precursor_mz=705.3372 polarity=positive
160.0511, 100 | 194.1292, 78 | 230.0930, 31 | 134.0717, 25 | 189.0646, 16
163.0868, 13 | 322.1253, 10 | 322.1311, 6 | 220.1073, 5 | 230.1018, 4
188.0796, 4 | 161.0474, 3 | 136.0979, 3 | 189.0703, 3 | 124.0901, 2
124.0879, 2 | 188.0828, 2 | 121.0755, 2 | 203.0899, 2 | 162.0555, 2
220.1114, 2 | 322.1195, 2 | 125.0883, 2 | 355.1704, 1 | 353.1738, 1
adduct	[2M+H]+
formula	C18H20N6O2
fragments	230.0930 C12H12N3O2+, 194.1292 C10H16N3O+, 160.0511 C8H6N3O+
smiles	CN1C(=O)CCC(C(=O)Nc2nc3ccccc3[nH]2)C1c1ccnn1C
instrument	Bruker timsTOF Pro 2
collision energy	60 eV
ccs	266.6
